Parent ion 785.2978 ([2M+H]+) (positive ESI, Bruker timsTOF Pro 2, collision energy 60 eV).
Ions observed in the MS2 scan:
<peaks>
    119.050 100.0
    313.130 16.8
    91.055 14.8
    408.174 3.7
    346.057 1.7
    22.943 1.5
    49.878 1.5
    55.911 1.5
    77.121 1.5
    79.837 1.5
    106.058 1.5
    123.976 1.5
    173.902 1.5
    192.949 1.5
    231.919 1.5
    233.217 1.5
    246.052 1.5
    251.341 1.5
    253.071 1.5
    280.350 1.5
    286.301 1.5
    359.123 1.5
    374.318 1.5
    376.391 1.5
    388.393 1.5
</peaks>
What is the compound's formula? C19H19F3N4O2. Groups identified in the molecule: amide, benzene ring, piperidine, pyrimidine, trifluoromethyl. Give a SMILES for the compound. Cc1ccccc1C(=O)NC1CCN(C(=O)c2cnc(C(F)(F)F)nc2)CC1. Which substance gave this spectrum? 2-methyl-N-{1-[2-(trifluoromethyl)pyrimidine-5-carbonyl]piperidin-4-yl}benzamide.
